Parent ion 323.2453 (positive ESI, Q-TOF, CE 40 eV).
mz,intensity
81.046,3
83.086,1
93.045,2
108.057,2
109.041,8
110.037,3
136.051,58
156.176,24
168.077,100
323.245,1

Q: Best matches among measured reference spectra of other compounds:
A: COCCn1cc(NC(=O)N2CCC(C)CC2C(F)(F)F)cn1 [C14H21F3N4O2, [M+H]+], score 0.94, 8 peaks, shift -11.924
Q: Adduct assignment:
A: [M+H]+
Q: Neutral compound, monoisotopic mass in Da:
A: 322.2369
Q: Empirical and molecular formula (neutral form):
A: C17H30N4O2
Q: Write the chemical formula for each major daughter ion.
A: 168.077 C7H10N3O2+; 156.176 C10H22N+; 136.051 C6H6N3O+; 109.041 C5H5N2O+
Q: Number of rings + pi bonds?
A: 5
Q: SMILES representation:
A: C1CCN(C(=O)Nc2cnn(CCOC)c2)CCC1C(C)(C)C
